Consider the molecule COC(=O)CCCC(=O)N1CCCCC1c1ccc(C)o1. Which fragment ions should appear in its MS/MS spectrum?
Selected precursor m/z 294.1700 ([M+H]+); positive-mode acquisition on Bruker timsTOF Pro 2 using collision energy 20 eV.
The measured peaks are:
big peaks (above 30% of base peak): 84.0815 [C5H10N+],149.0966 [C10H13O+]
mid-size peaks (5-30%): 101.0602 [C5H9O2+],129.0550 [C6H9O3+],212.1285 [C11H18NO3+],262.1443 [C15H20NO3+]
small peaks (below 5%): 95.0498 [C6H7O+],107.0858 [C8H11+],114.0556 [C5H8NO2+],131.0862 [C10H11+],146.0814 [C6H12NO3+],152.1073 [C9H14NO+],166.1231 [C10H16NO+],180.1025 [C10H14NO2+],294.1705 [C16H24NO4+]
